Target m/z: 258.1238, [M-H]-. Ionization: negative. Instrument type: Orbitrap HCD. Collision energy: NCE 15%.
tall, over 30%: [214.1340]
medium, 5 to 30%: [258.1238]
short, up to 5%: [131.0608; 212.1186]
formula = C14H17N3O2
neutral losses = CO2 (carbon dioxide) to 214.1340
groups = carboxylic acid, pyridine, pyrazole
smiles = c1c(C(=O)O)nn(Cc2cccnc2)c1C(C)(C)C
